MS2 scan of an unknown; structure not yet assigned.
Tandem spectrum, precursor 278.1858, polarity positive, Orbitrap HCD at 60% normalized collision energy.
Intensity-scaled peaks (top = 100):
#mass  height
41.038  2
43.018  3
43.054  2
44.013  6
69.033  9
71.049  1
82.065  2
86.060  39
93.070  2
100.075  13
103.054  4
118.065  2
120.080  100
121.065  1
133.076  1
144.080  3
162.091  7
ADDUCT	[M+H]+
FORMULA	C15H23N3O2
SMILES	CNCCCC(=O)NC(C)c1cccc(NC(C)=O)c1
